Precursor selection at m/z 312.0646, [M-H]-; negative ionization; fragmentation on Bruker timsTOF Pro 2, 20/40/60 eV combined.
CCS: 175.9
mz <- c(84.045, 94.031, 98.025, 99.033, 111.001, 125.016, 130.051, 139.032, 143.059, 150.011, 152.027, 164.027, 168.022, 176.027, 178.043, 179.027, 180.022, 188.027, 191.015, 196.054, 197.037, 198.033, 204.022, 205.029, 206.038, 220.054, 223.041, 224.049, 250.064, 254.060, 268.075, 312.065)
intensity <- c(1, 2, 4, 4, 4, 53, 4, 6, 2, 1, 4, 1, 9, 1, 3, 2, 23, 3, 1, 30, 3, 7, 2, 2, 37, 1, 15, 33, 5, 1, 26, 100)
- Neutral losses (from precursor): CO2 (carbon dioxide) to 268.075
- Candidate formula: C14H16ClNO5
- Enter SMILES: O=C(O)CN(Cc1ccc(Cl)cc1)C(=O)C1COCCO1
